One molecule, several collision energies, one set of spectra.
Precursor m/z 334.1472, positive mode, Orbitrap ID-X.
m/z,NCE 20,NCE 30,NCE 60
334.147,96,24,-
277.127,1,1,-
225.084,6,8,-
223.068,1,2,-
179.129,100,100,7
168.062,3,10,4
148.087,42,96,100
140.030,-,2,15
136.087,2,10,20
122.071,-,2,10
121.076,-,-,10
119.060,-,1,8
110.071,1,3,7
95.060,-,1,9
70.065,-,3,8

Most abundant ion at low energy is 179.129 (C9H15N4+); at high energy it is 148.087 (C8H10N3+).
Adduct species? [M+H]+. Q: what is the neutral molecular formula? C16H17F2N5O. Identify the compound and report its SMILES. Cc1ccc(N2CC(N(C)C(=O)Nc3c(F)cccc3F)C2)nn1.
